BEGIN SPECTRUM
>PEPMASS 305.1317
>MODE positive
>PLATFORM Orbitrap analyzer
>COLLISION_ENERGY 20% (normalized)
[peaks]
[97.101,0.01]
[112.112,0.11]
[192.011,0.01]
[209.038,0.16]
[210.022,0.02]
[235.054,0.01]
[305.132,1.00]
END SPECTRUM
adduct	[M+H]+
formula	C16H20N2O2S
name	8-[(2,6-dimethyl-1-piperidinyl)sulfonyl]quinoline
smiles	C1(C)CCCC(C)N1S(=O)(=O)c1cccc2cccnc12
